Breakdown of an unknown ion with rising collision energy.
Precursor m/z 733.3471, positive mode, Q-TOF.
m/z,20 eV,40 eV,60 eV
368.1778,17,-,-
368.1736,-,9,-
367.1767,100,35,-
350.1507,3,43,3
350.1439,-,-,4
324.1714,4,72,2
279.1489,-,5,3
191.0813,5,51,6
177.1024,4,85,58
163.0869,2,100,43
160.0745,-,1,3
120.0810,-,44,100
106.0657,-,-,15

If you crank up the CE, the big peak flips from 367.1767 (C20H23N4O3+) to 120.0810 (C8H10N+).
Question: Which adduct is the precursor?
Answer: [2M+H]+
Question: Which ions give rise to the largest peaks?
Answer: 367.1767 C20H23N4O3+, 350.1507 C20H20N3O3+, 324.1714 C19H22N3O2+, 191.0813 C10H11N2O2+, 177.1024 C10H13N2O+, 163.0869 C9H11N2O+, 120.0810 C8H10N+, 106.0657 C7H8N+
Question: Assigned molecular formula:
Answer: C20H22N4O3
Question: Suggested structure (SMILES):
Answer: NC(=O)NC(Cc1ccccc1)C(=O)NC1CCN(c2ccccc2)C1=O
